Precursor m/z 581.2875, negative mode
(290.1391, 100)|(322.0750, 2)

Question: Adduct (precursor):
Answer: [2M-H]-
Question: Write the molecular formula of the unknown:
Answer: C16H21NO4
Question: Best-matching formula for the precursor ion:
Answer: C32H41N2O8-
Question: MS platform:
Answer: Bruker timsTOF Pro 2
Question: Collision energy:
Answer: 20 eV
Question: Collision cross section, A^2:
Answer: 236.9
